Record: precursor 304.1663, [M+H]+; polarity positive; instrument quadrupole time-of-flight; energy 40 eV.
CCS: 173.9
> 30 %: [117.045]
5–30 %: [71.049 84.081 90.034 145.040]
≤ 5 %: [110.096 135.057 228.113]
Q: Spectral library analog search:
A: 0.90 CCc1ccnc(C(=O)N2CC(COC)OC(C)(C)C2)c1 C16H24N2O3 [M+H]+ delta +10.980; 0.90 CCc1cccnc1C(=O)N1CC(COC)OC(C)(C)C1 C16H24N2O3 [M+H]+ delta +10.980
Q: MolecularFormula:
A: C16H21N3O3
Q: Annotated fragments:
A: 228.113 C13H14N3O+, 145.040 C8H5N2O+, 117.045 C7H5N2+, 110.096 C7H12N+, 90.034 C6H4N+, 84.081 C5H10N+, 71.049 C4H7O+
Q: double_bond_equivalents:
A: 8
Q: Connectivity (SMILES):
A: COCC1CN(C(=O)c2ccc(C#N)c(C)n2)CC(C)(C)O1
